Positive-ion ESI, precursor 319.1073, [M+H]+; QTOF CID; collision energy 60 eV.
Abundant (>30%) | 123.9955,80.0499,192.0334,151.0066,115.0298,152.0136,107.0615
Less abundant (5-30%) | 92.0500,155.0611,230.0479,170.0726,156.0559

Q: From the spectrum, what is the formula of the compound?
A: C14H15ClN6O
Q: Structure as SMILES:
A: COC1CN(c2ncc(Cl)c(C)c2C#N)CC1c1c[nH]nn1
